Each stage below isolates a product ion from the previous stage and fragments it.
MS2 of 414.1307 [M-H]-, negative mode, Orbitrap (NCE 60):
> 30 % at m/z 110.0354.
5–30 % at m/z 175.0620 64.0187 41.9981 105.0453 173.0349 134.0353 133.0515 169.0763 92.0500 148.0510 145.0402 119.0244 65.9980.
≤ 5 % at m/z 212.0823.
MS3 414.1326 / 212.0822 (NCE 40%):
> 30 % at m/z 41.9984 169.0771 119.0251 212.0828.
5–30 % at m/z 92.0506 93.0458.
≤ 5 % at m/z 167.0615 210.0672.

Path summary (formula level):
C21H16N7O3-, minus C9H6N4O2 gives C12H10N3O-
Identify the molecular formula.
C21H17N7O3
Structure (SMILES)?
Cc1c(C(=O)Nc2cccc(C(=O)Nc3ccncc3)c2)cnn1-c1ccc(=O)[nH]n1
